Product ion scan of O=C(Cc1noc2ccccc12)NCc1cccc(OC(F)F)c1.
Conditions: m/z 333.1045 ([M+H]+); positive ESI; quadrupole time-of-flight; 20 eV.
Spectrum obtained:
[109.046, 4]
[134.061, 4]
[135.045, 3]
[157.047, 100]
[236.072, 8]
[247.087, 10]
[265.098, 12]
[293.093, 6]
[313.099, 15]
[333.105, 9]
